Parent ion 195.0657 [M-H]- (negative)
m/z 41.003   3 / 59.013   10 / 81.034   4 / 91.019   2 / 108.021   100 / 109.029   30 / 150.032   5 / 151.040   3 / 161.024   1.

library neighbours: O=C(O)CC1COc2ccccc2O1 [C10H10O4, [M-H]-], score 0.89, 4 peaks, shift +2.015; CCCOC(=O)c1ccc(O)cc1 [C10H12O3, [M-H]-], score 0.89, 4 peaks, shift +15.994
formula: C10H12O4
class: Carbonyl compounds
smiles: CC(O)CC(=O)c1cc(O)ccc1O
instrument: Orbitrap ID-X
collision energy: 60% (normalized)
